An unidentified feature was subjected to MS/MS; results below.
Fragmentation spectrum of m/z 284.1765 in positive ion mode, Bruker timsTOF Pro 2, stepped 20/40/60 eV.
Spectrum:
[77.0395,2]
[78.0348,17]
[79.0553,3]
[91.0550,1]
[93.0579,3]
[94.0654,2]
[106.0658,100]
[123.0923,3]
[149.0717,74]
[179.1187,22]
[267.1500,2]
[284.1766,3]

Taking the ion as [M+H]+, the neutral mass is 284.1765 - 1.0073 = 283.1692 Da.
Mass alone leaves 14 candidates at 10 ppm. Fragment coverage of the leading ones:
C14H22FN3O2 -1.3 ppm, 90%
C17H21N3O +2.7 ppm, 90%
C15H26NO2P -3.2 ppm, 49%
C10H18FN9 +8.1 ppm, 48%
C14H25N3OS -9.2 ppm, 90%
Candidate C17H21N3O preferred (+2.7 ppm, RDBE 9); candidates such as C14H22FN3O2 achieve the same coverage only with more heteroatom kinds.
Peak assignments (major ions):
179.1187 C10H15N2O+, loss of C7H7N
149.0717 C8H9N2O+, loss of C9H13N
106.0658 C7H8N+, loss of C10H14N2O
93.0579 C6H7N+, loss of C11H15N2O
78.0348 C5H4N+, loss of C12H18N2O
Interpreted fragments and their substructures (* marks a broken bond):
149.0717 *C(=O)NCCc1ccccn1
93.0579 *Cc1ccccn1
78.0348 *c1ccccn1
Result: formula C17H21N3O, SMILES CC(C(=O)NCCc1ccccn1)C(N)c1ccccc1
Remember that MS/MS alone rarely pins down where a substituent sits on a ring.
